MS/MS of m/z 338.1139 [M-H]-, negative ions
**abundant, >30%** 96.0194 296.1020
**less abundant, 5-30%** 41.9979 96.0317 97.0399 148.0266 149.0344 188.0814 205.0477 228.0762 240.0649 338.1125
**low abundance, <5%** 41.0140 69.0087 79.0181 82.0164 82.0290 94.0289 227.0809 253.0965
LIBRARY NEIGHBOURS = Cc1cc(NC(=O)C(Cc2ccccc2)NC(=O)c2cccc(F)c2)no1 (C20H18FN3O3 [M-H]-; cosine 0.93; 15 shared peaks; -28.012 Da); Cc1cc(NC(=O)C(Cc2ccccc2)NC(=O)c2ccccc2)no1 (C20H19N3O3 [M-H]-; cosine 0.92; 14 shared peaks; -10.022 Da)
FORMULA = C18H17N3O4
SMILES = Cc1cc(NC(=O)C(Cc2ccccc2)NC(=O)c2ccco2)no1
INSTRUMENT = Orbitrap ID-X
COLLISION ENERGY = stepped or merged NCE 15/20/60
